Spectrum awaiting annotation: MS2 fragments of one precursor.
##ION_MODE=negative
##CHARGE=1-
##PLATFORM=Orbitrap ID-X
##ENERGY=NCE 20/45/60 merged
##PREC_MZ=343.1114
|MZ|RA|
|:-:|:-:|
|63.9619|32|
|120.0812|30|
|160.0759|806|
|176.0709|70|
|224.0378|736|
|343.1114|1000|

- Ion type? [M-H]-
- Chemical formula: C18H20N2O3S
- What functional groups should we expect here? lactam; aniline nitrogen; sulfonamide; benzene ring
- SMILES: Cc1cccc(C)c1NS(=O)(=O)c1ccc(C2CNC(=O)C2)cc1
